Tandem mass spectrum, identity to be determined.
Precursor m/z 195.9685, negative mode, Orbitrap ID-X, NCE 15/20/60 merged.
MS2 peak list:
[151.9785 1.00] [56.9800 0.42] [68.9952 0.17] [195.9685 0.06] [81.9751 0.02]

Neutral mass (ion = [M-H]-): 195.9685 + 1.0073 = 196.9758 Da.
Formula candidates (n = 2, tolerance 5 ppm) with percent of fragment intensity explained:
C5H2F3NO2S -0.3 ppm, 100%
C4H5Cl2N3O2 -0.5 ppm, 62%
m/z 68.9952: CF3- (C5H2F3NO2S); unassigned (C4H5Cl2N3O2).
C5H2F3NO2S was retained as the molecular formula: -0.3 ppm, RDBE 4, best fragment agreement.
Annotated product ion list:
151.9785 C4HF3NS-, loss of carbon dioxide (CO2)
68.9952 CF3-, loss of C4HNO2S
Bond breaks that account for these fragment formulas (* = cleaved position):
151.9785 *c1csc(C(F)(F)F)n1
68.9952 *C(F)(F)F
It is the C5H2F3NO2S compound drawn as O=C(O)c1csc(C(F)(F)F)n1.
